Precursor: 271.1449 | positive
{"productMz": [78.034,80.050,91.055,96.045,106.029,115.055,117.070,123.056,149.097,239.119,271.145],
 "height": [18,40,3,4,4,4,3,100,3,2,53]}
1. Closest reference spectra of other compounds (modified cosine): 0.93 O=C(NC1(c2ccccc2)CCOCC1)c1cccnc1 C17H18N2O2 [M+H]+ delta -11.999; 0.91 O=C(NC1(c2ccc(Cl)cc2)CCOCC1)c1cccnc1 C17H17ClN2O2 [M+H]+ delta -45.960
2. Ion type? [M+H]+
3. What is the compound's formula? C16H18N2O2
4. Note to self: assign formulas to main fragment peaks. 123.056 C6H7N2O+, 117.070 C9H9+, 115.055 C9H7+, 106.029 C6H4NO+, 96.045 C5H6NO+, 80.050 C5H6N+, 78.034 C5H4N+
5. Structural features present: amide; methoxy; benzene ring; pyridine
6. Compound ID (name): N-(1-methoxy-2-phenylpropan-2-yl)pyridine-3-carboxamide
7. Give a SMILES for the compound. COCC(C)(NC(=O)c1cccnc1)c1ccccc1
8. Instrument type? Bruker timsTOF Pro 2
9. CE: 20/40/60 eV combined
10. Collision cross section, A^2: 171.2
